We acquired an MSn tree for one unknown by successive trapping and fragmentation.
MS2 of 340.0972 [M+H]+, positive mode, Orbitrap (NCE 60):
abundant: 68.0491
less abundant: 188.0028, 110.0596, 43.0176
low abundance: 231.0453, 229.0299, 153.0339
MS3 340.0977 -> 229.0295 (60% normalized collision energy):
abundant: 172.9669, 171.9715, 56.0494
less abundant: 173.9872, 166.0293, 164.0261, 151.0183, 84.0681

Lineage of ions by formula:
C16H20Cl2N3O+ -(C6H9NO)-> C10H11Cl2N2+
- What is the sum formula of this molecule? C16H19Cl2N3O
- Best-matching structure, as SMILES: Cc1noc(C)c1CN1CCN(c2cccc(Cl)c2Cl)CC1
